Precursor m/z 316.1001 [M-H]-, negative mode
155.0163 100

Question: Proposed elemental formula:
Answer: C17H19NO3S
Question: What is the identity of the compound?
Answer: N-phenyl-4-tosylbutanamide
Question: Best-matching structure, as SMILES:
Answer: Cc1ccc(S(=O)(=O)CCCC(=O)Nc2ccccc2)cc1
Question: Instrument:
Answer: Orbitrap ID-X
Question: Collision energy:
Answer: NCE 20
